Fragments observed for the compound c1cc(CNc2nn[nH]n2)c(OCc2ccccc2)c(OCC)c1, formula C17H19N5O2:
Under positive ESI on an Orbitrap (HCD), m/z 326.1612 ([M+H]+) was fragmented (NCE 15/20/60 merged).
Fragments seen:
mz,intensity
151.075,100
91.054,78
123.044,49
176.093,34
95.049,12
326.161,11
241.122,6
188.093,6
